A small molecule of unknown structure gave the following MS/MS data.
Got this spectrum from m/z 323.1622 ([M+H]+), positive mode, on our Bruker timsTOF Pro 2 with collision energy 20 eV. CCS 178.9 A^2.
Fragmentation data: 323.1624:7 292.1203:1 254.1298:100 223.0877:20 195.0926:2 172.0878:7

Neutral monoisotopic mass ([M+H]+): 323.1622 - 1.0073 = 322.1549 Da
Tolerance 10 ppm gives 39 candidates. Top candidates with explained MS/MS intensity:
C9H20ClFN10 +1.3 ppm, 100%
C14H19FN6O2 -1.3 ppm, 100%
C17H18N6O +2.2 ppm, 100%
C15H23N4O2P -2.9 ppm, 100%
Tied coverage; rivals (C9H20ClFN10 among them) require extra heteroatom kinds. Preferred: C17H18N6O, +2.2 ppm, RDBE 12.
Fragment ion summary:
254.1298 C15H16N3O+, loss of C2H3N3
223.0877 C14H11N2O+, loss of C3H8N4
172.0878 C10H10N3+, loss of C7H9N3O
Q: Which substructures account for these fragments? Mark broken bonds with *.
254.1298 *Cc1ccc(CNc2ncccc2C(=O)NC)cc1
223.0877 *Cc1ccc(CNc2ncccc2C(*)=O)cc1
172.0878 *Cc1ccc(Cn2cncn2)cc1
Structure: c1ccc(C(=O)NC)c(NCc2ccc(Cn3cncn3)cc2)n1 (C17H18N6O).
